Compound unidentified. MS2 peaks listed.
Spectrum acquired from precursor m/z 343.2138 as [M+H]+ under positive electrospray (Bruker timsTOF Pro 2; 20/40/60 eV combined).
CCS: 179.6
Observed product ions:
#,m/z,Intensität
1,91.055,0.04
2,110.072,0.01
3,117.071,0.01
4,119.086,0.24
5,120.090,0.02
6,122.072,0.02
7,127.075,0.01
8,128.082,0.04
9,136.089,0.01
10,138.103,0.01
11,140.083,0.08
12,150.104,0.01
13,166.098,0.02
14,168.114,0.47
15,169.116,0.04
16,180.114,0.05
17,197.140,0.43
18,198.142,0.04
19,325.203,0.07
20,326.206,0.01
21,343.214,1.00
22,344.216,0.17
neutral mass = 342.2056
precursor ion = C19H27N4O2+
fragments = 325.203 C19H25N4O+, 197.140 C9H17N4O+, 168.114 C8H14N3O+, 140.083 C6H10N3O+, 119.086 C9H11+
neutral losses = H2O (water) to 325.203
diagnostic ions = 91.055 = benzyl/tropylium
formula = C19H26N4O2
rdbe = 9
groups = amide; alcohol; benzene ring; piperidine
smiles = Cc1ccc(C)c(CC(=O)N2CCCC(c3nnc(CO)n3C)C2)c1
